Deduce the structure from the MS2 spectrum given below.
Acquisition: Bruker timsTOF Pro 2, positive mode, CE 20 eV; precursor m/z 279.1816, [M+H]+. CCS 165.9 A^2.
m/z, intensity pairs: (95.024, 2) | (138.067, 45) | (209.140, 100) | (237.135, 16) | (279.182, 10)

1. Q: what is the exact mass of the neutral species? 278.1743
2. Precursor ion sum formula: C14H23N4O2+
3. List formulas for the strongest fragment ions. 237.135 C11H17N4O2+; 209.140 C10H17N4O+; 138.067 C6H8N3O+
4. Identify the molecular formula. C14H22N4O2
5. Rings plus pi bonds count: 6
6. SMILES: CCCC1C(=O)NCCN1C(=O)c1ccnn1C(C)C
